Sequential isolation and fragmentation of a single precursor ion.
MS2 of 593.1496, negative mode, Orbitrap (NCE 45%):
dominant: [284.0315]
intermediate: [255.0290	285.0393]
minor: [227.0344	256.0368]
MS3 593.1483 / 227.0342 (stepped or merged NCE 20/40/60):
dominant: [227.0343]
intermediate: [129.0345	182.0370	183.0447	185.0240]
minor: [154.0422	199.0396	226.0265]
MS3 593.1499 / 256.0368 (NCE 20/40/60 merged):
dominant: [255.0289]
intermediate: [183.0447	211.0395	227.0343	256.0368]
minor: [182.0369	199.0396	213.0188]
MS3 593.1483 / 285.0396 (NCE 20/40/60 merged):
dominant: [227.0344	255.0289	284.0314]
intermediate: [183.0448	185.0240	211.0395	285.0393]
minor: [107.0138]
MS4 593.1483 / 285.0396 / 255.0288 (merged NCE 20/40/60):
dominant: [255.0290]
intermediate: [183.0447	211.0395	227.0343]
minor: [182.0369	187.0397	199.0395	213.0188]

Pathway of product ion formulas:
C27H29O15-, minus C13H21O10 gives C14H8O5-
C27H29O15-, minus C12H20O9 gives C15H9O6-, minus CH2O gives C14H7O5-
Fragmented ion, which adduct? [M-H]-
Empirical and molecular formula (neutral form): C27H30O15
Identify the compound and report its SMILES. CC1OC(OC2C(Oc3c(-c4ccc(O)cc4)oc4cc(O)cc(O)c4c3=O)OC(CO)C(O)C2O)C(O)C(O)C1O
Name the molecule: kaempferol 3-neohesperidoside
Documented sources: Ginkgo biloba, Clitoria ternatea, Allium ursinum and others
